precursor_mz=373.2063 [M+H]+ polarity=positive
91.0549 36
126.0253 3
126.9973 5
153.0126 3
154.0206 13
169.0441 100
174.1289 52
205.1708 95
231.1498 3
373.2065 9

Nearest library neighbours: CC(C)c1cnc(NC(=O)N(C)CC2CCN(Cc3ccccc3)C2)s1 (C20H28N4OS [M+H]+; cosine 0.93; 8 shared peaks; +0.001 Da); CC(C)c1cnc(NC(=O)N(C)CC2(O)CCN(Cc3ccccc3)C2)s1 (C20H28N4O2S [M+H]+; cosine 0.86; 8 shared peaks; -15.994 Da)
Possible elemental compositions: C20H28N4OS (+1.7 ppm), C19H30ClFN2O2 (+2.8 ppm), C10H29FN10S2 (-3.2 ppm), C19H33ClN2OS (-3.2 ppm), C13H29FN4O7 (-8.1 ppm); 58 CHNOPSFCl formulas within 10 ppm
Top-ranked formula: C20H28N4OS
Fragment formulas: 231.1498 C14H19N2O+, 205.1708 C13H21N2+, 174.1289 C12H16N+, 169.0441 C7H9N2OS+, 154.0206 C6H6N2OS+, 126.9973 C4H3N2OS+, 126.0253 C5H6N2S+, 91.0549 C7H7+
SMILES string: c1ccccc1CN1CCC(N(C)C(=O)Nc2ncc(C(C)C)s2)CC1
MS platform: Bruker timsTOF Pro 2
Collision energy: 20/40/60 eV combined
Collision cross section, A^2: 190.6
